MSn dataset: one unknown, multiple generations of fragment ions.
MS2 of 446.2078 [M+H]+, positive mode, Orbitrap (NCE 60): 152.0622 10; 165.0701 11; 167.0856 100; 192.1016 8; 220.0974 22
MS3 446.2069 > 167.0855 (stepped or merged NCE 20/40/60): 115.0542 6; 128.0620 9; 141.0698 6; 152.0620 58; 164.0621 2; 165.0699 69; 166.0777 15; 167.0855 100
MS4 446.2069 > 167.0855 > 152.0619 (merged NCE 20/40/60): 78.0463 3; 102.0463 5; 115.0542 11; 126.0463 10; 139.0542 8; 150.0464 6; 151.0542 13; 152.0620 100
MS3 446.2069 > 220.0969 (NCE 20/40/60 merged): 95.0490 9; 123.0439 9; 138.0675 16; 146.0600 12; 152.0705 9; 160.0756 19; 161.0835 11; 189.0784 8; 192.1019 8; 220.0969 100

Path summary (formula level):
C26H28N3O4+ -(C13H17N3O4)-> C13H11+ -(CH3)-> C12H8+
C26H28N3O4+ -(C14H14N2O)-> C12H14NO3+
Predicted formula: C26H27N3O4
Write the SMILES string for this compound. COc1ccc(N2CC(NC(=O)NC(c3ccccc3)c3ccccc3)CC2=O)cc1OC
